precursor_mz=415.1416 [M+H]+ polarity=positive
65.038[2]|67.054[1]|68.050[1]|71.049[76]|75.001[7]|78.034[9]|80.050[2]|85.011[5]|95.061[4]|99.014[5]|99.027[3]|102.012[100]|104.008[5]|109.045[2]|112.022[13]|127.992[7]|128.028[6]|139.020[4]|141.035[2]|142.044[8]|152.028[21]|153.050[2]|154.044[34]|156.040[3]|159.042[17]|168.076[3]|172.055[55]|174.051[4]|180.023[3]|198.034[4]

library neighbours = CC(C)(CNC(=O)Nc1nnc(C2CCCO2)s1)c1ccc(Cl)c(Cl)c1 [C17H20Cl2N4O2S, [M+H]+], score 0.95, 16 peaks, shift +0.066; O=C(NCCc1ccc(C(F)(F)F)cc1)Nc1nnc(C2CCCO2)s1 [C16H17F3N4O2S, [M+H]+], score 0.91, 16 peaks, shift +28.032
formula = C18H21F3N4O2S
fragments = 154.044 C6H8N3S+; 102.012 C2H4N3S+; 71.049 C4H7O+
groups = urea, benzene ring, trifluoromethyl
smiles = c1cc(C(F)(F)F)ccc1C(C)(C)CNC(=O)Nc1nnc(C2CCCO2)s1
name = 1-{2-methyl-2-[4-(trifluoromethyl)phenyl]propyl}-3-[5-(oxolan-2-yl)-1,3,4-thiadiazol-2-yl]urea
instrument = Bruker timsTOF Pro 2
collision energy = 60 eV
ccs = 186.0
